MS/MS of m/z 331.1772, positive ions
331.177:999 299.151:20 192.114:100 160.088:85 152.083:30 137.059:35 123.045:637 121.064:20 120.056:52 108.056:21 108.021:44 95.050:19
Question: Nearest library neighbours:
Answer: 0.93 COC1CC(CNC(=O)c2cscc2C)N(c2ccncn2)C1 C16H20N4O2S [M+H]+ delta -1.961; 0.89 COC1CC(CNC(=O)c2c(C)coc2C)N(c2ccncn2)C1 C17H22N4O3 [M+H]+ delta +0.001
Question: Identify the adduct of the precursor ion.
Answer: [M+H]+
Question: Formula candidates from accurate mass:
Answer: C17H22N4O3 (+2.2 ppm), C12H28FN2O5P (-6.2 ppm), C10H19FN10O2 (+6.9 ppm), C22H22N2O (-10.0 ppm); 39 CHNOPSFCl formulas within 10 ppm
Question: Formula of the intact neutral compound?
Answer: C17H22N4O3
Question: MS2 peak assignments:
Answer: 192.114 C10H14N3O+, 160.088 C9H10N3+, 123.045 C7H7O2+
Question: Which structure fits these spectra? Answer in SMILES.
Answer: c1(CC)occc1C(=O)NCC1CC(OC)CN1c1ccncn1
Question: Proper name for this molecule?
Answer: 2-ethyl-N-{[(2R,4R)-4-methoxy-1-(pyrimidin-4-yl)pyrrolidin-2-yl]methyl}furan-3-carboxamide
Question: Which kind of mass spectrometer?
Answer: Bruker timsTOF Pro 2
Question: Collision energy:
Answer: 20/40/60 eV combined
Question: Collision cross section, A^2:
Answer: 181.9
